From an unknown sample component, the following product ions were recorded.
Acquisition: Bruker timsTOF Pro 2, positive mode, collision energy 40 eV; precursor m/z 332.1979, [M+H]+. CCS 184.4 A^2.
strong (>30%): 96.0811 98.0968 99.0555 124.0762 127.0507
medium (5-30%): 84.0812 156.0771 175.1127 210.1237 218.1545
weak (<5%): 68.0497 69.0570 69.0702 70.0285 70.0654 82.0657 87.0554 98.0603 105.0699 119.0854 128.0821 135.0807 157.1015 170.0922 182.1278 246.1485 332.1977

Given [M+H]+, one obtains M = 332.1979 - 1.0073 = 331.1906 Da.
24 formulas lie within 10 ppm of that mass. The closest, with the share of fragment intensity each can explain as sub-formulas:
C15H26FN3O4 -0.3 ppm, 94%
C18H25N3O3 +3.1 ppm, 100%
C12H26N7O2P +6.2 ppm, 100%
C11H22FN9O2 +7.8 ppm, 100%
Rather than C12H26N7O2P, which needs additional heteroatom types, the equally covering C18H25N3O3 is selected (+3.1 ppm, RDBE 8).
Fragment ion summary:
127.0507 C5H7N2O2+, loss of C13H19NO
124.0762 C7H10NO+, loss of C11H16N2O2
99.0555 C4H7N2O+, loss of C14H19NO2
98.0968 C6H12N+, loss of C12H14N2O3
96.0811 C6H10N+, loss of C12H16N2O3
Fragments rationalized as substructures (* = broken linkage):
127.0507 *CC(=O)N1CCNC1=O
124.0762 *C(=O)CN1CCC(*)CC1
98.0968 *CN1CCC(*)CC1
96.0811 *CN1CCC(*)CC1
Correct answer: Cc1cccc(C)c1OC1CCN(CC(=O)N2CCNC2=O)CC1 with formula C18H25N3O3
